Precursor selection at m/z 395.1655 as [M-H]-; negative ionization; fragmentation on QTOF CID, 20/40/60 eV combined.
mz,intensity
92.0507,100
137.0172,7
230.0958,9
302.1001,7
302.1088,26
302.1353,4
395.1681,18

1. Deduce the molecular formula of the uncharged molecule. C20H24N6OS
2. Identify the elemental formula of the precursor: C20H23N6OS-
3. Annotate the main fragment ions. 302.1088 C14H16N5OS-; 137.0172 C6H5N2S-; 92.0507 C6H6N-
4. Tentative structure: C1CC(NC(=O)Nc2ccccc2)CCN1Cc1nc(-c2cnn(C)c2)cs1
